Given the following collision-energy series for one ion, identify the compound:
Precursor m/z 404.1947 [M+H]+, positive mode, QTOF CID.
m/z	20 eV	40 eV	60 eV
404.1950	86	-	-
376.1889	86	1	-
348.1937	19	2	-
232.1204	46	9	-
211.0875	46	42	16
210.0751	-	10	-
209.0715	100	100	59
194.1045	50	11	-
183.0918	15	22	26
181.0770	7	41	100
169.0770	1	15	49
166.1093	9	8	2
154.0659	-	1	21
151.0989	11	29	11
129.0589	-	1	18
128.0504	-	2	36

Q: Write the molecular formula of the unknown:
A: C20H21N9O
Q: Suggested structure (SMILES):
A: Cc1c(C(=O)N2CCC(c3nnc(N)[nH]3)CC2)nnn1-c1cccc2cccnc12
Q: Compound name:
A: 5-{1-[5-methyl-1-(quinolin-8-yl)-1H-1,2,3-triazole-4-carbonyl]piperidin-4-yl}-4H-1,2,4-triazol-3-amine
